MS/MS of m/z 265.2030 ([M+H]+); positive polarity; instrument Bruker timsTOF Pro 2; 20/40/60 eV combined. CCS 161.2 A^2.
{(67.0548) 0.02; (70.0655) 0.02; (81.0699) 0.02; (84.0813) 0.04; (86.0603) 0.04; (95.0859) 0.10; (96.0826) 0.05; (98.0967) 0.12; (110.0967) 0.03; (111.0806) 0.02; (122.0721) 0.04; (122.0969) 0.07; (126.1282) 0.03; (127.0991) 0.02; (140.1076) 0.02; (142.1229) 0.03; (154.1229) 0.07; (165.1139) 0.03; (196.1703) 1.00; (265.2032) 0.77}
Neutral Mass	264.1950
Formula	C14H24N4O
Groups	tertiary amine; piperidine
Smiles	CC1(C)CCC(CN2CCC(n3cncn3)CC2)O1
Name	1-[(5,5-dimethyloxolan-2-yl)methyl]-4-(1H-1,2,4-triazol-1-yl)piperidine
